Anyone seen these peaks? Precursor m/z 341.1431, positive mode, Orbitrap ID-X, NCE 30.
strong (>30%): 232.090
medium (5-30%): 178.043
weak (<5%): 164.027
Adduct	[M+H]+
Candidate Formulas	C18H20N4OS (+0.1 ppm), C17H22ClFN2O2 (+1.3 ppm), C14H23ClF2N2O3 (-2.1 ppm); 30 CHNOPSFCl formulas within 5 ppm
Formula	C18H20N4OS
Fragments	232.090 C12H14N3S+; 178.043 C8H8N3S+
Rdbe	11
Smiles	Cc1cccc(OCC2CCCN(c3ncnc4ccsc34)C2)n1
